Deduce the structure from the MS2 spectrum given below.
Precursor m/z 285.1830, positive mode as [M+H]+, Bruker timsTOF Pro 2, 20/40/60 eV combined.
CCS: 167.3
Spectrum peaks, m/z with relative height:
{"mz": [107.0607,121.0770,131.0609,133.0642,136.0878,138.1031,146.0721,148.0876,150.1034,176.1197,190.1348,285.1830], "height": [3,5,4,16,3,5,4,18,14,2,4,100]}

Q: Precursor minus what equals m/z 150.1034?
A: C7H9N3
Q: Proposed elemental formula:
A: C15H20N6
Q: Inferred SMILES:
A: c1cc(N)nnc1C1CCCN1c1cc(CC)nc(C)n1
